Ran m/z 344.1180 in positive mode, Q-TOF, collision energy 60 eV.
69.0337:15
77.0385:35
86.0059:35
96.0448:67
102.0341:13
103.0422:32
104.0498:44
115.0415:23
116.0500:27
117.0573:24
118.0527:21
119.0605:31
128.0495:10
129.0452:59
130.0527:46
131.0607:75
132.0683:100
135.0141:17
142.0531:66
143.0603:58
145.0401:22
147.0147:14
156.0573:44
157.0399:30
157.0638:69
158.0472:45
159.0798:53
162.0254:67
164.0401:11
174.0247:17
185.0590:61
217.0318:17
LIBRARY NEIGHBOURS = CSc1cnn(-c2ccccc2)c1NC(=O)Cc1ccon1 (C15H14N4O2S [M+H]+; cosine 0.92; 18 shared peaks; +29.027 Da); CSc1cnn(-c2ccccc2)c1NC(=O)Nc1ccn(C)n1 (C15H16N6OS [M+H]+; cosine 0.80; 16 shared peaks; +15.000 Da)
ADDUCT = [M+H]+
NEUTRAL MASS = 343.1103
FORMULA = C16H17N5O2S
SMILES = CSc1cnn(-c2ccccc2)c1NC(=O)NCc1ncoc1C
